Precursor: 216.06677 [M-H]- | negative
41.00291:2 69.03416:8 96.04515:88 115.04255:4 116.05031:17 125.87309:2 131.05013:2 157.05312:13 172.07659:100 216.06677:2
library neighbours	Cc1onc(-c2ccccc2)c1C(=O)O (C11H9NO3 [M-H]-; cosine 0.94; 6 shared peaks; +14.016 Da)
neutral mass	217.0739
formula	C12H11NO3
fragments	172.07659 C11H10NO-; 157.05312 C10H7NO-; 116.05031 C8H6N-; 115.04255 C8H5N-; 96.04515 C5H6NO-
neutral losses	CO2 (carbon dioxide) to 172.07659
smiles	CCc1onc(-c2ccccc2)c1C(=O)O
instrument	Orbitrap ID-X
collision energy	NCE 20%
